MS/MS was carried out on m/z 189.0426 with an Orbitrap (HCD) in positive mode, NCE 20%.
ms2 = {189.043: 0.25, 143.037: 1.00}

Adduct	[M+H]+
Candidate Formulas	C7H9ClN2O2 (+0.4 ppm), C6H9N2O3P (+1.3 ppm), C5H5FN4O3 (+4.0 ppm)
Formula	C7H9ClN2O2
Rdbe	4
Smiles	Cc1nn(C(C)C(=O)O)cc1Cl
